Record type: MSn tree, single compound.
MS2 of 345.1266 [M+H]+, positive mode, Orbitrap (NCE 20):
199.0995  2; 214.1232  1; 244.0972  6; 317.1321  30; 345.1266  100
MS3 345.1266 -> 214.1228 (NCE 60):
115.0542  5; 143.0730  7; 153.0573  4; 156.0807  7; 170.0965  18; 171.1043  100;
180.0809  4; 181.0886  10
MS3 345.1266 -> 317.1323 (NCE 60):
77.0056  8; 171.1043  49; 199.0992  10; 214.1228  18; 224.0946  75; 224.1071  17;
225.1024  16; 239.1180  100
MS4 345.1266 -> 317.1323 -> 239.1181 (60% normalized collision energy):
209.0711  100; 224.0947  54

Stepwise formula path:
C18H21N2O3S+ -(CO)-> C17H21N2O2S+ -(C2H6OS)-> C15H15N2O+
1. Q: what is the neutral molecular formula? C18H20N2O3S
2. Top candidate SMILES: COc1ccc2nc(C3CC3)cc(C(=O)N3CC[S+]([O-])CC3)c2c1
3. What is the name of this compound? 4-(2-cyclopropyl-6-methoxyquinoline-4-carbonyl)-1lambda4-thiomorpholin-1-one
